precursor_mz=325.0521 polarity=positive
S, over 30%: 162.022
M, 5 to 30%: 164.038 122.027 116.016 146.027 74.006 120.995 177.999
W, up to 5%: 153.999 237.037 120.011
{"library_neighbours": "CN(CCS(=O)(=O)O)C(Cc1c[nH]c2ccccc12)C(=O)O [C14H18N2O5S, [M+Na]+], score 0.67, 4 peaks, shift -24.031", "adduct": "[M+H]+", "formula": "C10H16N2O6S2", "fragments": "164.038 C5H10NO3S+; 162.022 C5H8NO3S+; 122.027 C3H8NO2S+", "class": "Organic acids and derivatives > Carboxylic acids and derivatives > Amino acids, peptides, and analogues", "smiles": "CC(=O)NC(CSSCC(NC(C)=O)C(=O)O)C(=O)O", "name": "N,N'-Diacetyl-L-cystine", "instrument": "Orbitrap ID-X", "collision_energy": "30% (normalized)"}
